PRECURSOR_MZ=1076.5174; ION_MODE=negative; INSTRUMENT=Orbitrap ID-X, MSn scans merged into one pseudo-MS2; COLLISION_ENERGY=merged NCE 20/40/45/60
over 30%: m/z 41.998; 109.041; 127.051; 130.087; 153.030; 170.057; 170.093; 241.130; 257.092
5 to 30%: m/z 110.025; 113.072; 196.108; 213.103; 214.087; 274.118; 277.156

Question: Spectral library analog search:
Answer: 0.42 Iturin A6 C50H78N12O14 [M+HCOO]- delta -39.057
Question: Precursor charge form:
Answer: [M-H]-
Question: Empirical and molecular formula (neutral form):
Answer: C50H71N13O14
Question: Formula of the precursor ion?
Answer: C50H70N13O14-
Question: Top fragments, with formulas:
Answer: 257.092 C14H13N2O3-; 130.087 C6H12NO2-; 41.998 CNO-
Question: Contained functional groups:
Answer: carboxylic acid; amide; primary amine; benzene ring; pyrrolidine
Question: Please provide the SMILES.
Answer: CCC(C)C(NC(=O)C(Cc1ccccc1)NC(=O)C(CCC(N)=O)NC(=O)CNC(=O)C(CC(N)=O)NC(=O)C(CCC(N)=O)NC(=O)C1CCCN1C(=O)C(CCC(N)=O)NC(=O)C(N)Cc1ccccc1)C(=O)O
Question: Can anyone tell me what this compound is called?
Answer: Nucleoprotein (396-404)
